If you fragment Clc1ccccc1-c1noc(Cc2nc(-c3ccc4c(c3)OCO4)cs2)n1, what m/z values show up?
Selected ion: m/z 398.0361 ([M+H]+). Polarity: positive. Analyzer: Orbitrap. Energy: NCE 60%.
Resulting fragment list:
strong (>30%): 178.0085
medium (5-30%): 177.0005 188.0165 218.0273
weak (<5%): 153.0213 160.0217 191.0163 216.0121
